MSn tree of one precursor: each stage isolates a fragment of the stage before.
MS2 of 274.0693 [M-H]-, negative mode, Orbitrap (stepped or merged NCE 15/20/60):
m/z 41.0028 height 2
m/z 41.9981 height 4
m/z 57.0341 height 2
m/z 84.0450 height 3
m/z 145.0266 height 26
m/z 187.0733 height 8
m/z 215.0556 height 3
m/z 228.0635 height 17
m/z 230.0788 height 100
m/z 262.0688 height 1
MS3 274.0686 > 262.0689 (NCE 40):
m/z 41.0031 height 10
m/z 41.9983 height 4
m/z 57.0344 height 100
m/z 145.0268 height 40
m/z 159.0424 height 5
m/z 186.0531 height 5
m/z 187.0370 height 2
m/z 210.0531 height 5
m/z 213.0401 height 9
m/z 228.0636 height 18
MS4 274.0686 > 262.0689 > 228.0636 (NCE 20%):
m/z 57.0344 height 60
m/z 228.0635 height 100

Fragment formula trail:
C12H11F3NO3- -(C)-> C11H11F3NO3- -(H2O2)-> C11H9F3NO-
FORMULA	C12H12F3NO3
SMILES	CC(=O)NC(C)(C(=O)O)c1cccc(C(F)(F)F)c1
NAME	2-acetamido-2-[3-(trifluoromethyl)phenyl]propanoic acid
